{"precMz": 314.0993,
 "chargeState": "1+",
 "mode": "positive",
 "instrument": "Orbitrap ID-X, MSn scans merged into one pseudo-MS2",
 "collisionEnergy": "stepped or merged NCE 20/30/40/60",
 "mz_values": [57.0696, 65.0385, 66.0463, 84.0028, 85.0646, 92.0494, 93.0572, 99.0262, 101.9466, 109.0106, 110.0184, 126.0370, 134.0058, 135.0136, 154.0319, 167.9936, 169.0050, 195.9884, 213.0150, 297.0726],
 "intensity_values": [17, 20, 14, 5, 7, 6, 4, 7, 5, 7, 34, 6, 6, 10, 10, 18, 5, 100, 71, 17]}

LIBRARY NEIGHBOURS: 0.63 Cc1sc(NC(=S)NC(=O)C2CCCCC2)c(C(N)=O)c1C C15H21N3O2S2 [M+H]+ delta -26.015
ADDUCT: [M+H]+
FORMULA: C13H19N3O2S2
DIAGNOSTIC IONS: 57.0696 = butyl cation
GROUPS: amide; thiophene
SMILES: Cc1sc(NC(=S)NC(=O)CC(C)C)c(C(N)=O)c1C
